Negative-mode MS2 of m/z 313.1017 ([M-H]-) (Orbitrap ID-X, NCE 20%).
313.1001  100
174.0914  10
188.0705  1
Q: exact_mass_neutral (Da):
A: 314.1089
Q: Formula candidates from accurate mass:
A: C17H18N2O2S (+0.2 ppm), C17H15F5 (-1.3 ppm), C16H20ClFO3 (+1.5 ppm), C11H24Cl2N4S (-2.9 ppm), C14H16F6O (-5.0 ppm); 25 CHNOPSFCl formulas within 5 ppm
Q: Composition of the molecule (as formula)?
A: C17H18N2O2S
Q: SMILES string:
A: O=C(Cc1ccc(NC(=O)C2CC2)cc1)NCc1cccs1
